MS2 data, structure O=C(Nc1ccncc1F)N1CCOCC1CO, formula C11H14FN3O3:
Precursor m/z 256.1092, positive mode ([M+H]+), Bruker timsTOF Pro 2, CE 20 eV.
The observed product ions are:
#1 mz: 256.1098, int: 360 (C11H15FN3O3+)
#2 mz: 144.0660, int: 153 (C6H10NO3+)
#3 mz: 139.0306, int: 1000 (C6H4FN2O+)
#4 mz: 118.0868, int: 723 (C5H12NO2+)
#5 mz: 113.0514, int: 868 (C5H6FN2+)
#6 mz: 100.0765, int: 58 (C5H10NO+)
